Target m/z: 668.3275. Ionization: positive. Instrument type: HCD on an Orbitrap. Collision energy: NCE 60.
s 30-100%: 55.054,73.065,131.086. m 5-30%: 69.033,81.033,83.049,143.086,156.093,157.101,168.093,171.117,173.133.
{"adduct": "[M+NH4]+", "precursor_ion": "C33H50NO13+", "fragments": "168.093 C13H12+, 156.093 C12H12+, 143.086 C11H11+, 131.086 C10H11+, 83.049 C5H7O+, 81.033 C5H5O+, 73.065 C4H9O+, 55.054 C4H7+", "formula": "C33H46O13", "rdbe": "11", "np_class": "Terpenoids / Diterpenoids", "smiles": "CCC(C)(OC(C)=O)C(=O)OC1C(OC(C)=O)CC2C(C)(C3CC4C=COC4O3)C(C)CC(OC(C)=O)C2(COC(C)=O)C12CO2", "name": "Clerodendrin b acetate", "reported_from": "Volkameria inermis"}
